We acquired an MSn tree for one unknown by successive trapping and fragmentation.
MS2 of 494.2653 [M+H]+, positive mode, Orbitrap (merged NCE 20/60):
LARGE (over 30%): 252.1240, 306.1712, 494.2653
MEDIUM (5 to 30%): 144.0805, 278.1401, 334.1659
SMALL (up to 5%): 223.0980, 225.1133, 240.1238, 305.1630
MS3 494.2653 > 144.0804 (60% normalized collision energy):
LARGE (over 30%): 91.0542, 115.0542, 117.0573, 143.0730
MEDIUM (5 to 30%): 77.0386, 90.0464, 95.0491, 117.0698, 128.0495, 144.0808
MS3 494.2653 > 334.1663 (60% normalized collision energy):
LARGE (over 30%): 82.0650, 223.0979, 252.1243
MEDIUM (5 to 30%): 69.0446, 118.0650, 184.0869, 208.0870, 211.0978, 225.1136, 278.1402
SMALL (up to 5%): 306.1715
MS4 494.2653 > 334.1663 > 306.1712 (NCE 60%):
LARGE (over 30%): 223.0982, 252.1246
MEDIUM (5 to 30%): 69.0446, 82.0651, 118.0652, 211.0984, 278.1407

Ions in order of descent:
C29H32N7O+ -(C19H22N6O)-> C10H10N+
C29H32N7O+ -(C10H12N2)-> C19H20N5O+ -(CO)-> C18H20N5+
From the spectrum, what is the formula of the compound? C29H31N7O. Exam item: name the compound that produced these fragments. 1-{3,4-DIMETHYL-2-PHENYL-2H-PYRAZOLO[3,4-D]PYRIDAZIN-7-YL}-N-[2-(1H-INDOL-3-YL)ETHYL]PIPERIDINE-4-CARBOXAMIDE. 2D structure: Cc1nnc(N2CCC(C(=O)NCCc3c[nH]c4ccccc34)CC2)c2nn(-c3ccccc3)c(C)c12.
